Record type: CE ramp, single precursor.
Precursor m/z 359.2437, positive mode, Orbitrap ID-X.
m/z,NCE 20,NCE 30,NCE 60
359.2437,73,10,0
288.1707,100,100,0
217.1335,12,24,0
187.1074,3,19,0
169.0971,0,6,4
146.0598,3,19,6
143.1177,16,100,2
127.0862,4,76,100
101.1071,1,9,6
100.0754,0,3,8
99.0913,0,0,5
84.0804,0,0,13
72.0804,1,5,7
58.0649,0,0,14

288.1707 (C16H22N3O2+) dominates at low energy and 127.0862 (C6H11N2O+) at high energy.
- Fragmented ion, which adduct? [M+H]+
- Interpreted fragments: 288.1707 C16H22N3O2+, 217.1335 C13H17N2O+, 146.0598 C9H8NO+, 143.1177 C7H15N2O+, 127.0862 C6H11N2O+, 84.0804 C5H10N+, 58.0649 C3H8N+
- From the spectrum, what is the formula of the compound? C20H30N4O2
- Write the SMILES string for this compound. CC(=O)N1CCCN(C(=O)NCC(c2ccccc2)N2CCCC2)CC1
